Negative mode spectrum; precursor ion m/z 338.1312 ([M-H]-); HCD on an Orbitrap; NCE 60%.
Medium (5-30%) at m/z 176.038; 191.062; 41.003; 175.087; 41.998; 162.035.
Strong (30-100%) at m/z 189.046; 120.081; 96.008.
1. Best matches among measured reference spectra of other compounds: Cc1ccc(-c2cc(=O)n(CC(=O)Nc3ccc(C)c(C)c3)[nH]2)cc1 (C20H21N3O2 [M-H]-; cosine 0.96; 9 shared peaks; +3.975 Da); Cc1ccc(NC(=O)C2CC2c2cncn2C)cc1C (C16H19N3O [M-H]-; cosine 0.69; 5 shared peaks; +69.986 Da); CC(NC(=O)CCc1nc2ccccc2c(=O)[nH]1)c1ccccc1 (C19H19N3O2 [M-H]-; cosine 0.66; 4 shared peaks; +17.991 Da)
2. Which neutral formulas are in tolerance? C19H18FN3O2 (+0.5 ppm), C12H23F5NO2P (-0.5 ppm), C13H23ClF5NO (-1.1 ppm), C16H22ClF4N (+2.3 ppm); 27 CHNOPSFCl formulas within 5 ppm
3. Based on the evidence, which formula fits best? C19H18FN3O2
4. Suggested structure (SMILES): c1cc(-c2cc(=O)n(CC(=O)Nc3cc(C)ccc3C)[nH]2)ccc1F
5. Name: N-(2,5-DIMETHYLPHENYL)-2-[3-(4-FLUOROPHENYL)-5-OXO-2,5-DIHYDRO-1H-PYRAZOL-1-YL]ACETAMIDE
